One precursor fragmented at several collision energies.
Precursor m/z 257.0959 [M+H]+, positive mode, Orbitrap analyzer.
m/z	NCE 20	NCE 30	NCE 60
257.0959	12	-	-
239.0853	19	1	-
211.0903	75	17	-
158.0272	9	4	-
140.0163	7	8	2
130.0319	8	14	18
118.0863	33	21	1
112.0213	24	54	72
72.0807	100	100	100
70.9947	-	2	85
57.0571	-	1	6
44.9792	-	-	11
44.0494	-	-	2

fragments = 239.0853 C11H15N2O2S+, 211.0903 C10H15N2OS+, 118.0863 C5H12NO2+, 112.0213 C5H6NS+, 72.0807 C4H10N+
formula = C11H16N2O3S
smiles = CCC(C(=O)O)N(C)C(=O)Cc1csc(C)n1
